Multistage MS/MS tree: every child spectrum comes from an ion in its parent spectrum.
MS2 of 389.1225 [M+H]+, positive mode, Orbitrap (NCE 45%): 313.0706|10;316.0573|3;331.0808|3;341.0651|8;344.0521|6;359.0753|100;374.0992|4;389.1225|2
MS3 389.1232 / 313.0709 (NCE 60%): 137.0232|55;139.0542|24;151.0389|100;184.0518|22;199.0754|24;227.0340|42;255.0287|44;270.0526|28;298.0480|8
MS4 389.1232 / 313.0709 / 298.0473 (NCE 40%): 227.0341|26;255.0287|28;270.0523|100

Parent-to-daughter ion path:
C20H21O8+, minus C3H8O2 gives C17H13O6+, minus CH3 gives C16H10O6+
Formula	C20H20O8
Class	Phenylpropanoids and polyketides / Flavonoids
Np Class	Shikimates and Phenylpropanoids; Flavonoids; Flavones
Name	3'-Demethylnobiletin
Smiles	COc1ccc(-c2cc(=O)c3c(OC)c(OC)c(OC)c(OC)c3o2)cc1O
